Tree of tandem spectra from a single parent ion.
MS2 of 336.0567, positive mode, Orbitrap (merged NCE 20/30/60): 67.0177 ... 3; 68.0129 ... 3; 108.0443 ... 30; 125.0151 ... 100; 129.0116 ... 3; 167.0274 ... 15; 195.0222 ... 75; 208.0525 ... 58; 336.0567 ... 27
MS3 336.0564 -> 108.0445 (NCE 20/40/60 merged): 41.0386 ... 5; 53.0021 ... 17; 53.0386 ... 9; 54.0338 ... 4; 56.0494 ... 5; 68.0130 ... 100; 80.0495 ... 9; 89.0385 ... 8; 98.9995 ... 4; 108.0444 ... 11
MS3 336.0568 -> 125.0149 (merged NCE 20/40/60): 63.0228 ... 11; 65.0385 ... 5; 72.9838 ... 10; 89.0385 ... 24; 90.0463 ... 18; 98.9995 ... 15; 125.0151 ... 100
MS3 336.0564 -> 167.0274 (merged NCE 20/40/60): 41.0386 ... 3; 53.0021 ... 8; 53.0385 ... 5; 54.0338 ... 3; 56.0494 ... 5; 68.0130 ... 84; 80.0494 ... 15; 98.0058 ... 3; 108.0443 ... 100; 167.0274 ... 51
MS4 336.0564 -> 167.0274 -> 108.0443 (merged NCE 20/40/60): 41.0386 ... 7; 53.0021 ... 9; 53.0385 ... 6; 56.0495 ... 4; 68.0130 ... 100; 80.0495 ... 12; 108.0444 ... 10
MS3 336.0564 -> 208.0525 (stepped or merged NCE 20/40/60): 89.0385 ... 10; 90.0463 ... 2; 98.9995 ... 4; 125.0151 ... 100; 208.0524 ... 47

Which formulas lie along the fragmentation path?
C15H15ClN3O2S+ -(C8H9N3O2S)-> C7H6Cl+
C15H15ClN3O2S+ -(C8H8ClNO)-> C7H7N2OS+ -(CHNS)-> C6H6NO+
C15H15ClN3O2S+ -(C4H4N2OS)-> C11H11ClNO+
What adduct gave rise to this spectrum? [M+H]+. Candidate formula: C15H14ClN3O2S. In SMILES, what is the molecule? C1Sc2nccc(=O)n2C1CC(=O)NCc1ccccc1Cl.
